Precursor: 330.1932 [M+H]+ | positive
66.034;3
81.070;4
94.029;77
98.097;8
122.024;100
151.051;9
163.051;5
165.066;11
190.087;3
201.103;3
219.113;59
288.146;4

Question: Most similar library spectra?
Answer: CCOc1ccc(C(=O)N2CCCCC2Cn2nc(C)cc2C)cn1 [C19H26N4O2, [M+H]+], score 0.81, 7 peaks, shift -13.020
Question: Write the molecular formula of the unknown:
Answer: C17H23N5O2
Question: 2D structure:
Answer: c1(C(=O)N2CCCC(Cn3cncn3)C2)cccc(OC(C)C)n1
Question: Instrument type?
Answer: Bruker timsTOF Pro 2
Question: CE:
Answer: 40 eV
Question: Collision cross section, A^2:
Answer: 177.0
